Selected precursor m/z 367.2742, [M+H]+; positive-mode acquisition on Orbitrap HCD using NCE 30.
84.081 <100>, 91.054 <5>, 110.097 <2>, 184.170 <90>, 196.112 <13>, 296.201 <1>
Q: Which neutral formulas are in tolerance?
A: C24H34N2O (-0.5 ppm), C14H32F2N8O (+0.6 ppm), C16H36ClFN6 (-1.3 ppm), C19H34F4N2 (+3.0 ppm), C21H35FN2O2 (-3.6 ppm); 7 CHNOPSFCl formulas within 5 ppm
Q: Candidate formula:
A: C24H34N2O
Q: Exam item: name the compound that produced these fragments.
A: bepridil
Q: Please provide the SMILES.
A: CC(C)COCC(CN(Cc1ccccc1)c1ccccc1)N1CCCC1
